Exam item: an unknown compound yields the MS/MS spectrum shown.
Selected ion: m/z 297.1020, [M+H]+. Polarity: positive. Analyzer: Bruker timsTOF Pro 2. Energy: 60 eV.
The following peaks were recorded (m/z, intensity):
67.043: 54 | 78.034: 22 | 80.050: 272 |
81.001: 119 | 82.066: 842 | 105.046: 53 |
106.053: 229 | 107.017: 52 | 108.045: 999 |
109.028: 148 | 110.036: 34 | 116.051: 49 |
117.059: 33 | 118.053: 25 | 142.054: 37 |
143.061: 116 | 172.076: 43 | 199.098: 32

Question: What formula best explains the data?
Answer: C12H16N4O3S
Question: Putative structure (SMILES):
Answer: S(C)(=O)(=O)CCn1ccc(NC(=O)c2cccn2C)n1
